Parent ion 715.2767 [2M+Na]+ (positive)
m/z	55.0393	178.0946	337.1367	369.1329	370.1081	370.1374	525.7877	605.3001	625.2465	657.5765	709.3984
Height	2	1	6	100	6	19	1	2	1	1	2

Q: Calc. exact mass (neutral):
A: 346.1441
Q: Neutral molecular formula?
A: C17H19FN4O3
Q: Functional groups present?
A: amide, methoxy, nitrile, urea, benzene ring, piperidine, aryl fluoride
Q: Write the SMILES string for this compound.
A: COCCN1C(=O)NC2CN(C(=O)c3ccc(F)c(C#N)c3)CCC21
Q: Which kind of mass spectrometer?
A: Bruker timsTOF Pro 2
Q: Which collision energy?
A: 40 eV
Q: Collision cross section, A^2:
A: 294.9
